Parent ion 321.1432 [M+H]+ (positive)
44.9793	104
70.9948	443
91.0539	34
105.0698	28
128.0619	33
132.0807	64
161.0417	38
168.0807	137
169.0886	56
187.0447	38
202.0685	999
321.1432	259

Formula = C17H21FN2OS
Smiles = OCC1CC(F)CN1Cc1csc(CCc2ccccc2)n1
Name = [(2S,4S)-4-fluoro-1-{[2-(2-phenylethyl)-1,3-thiazol-4-yl]methyl}pyrrolidin-2-yl]methanol
Instrument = Orbitrap ID-X
Collision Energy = merged NCE 20/30/60
